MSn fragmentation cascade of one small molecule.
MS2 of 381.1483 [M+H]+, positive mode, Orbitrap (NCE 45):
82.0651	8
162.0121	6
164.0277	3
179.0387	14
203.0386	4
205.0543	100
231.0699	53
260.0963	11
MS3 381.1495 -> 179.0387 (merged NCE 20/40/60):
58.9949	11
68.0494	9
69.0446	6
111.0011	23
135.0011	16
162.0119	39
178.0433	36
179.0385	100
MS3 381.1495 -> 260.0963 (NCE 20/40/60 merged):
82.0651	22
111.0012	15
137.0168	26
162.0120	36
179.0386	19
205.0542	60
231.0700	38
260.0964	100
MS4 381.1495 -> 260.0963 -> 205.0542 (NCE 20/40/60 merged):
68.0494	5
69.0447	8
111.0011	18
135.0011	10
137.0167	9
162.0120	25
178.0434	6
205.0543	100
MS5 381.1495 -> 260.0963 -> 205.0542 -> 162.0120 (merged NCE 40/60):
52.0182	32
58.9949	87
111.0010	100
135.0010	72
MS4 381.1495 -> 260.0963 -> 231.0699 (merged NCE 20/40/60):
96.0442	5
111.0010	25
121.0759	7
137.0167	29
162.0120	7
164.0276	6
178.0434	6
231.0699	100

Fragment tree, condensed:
C19H21N6OS+ -(C12H14N2O)-> C7H7N4S+
C19H21N6OS+ -(C7H7NO)-> C12H14N5S+ -(C3H5N)-> C9H9N4S+ -(C2H5N)-> C7H4N3S+
C19H21N6OS+ -(C7H7NO)-> C12H14N5S+ -(CH3N)-> C11H11N4S+
Q: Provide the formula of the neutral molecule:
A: C19H20N6OS
Q: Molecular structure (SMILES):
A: O=C(CN1CCN(c2ccnc(-c3nccs3)n2)CC1)Nc1ccccc1
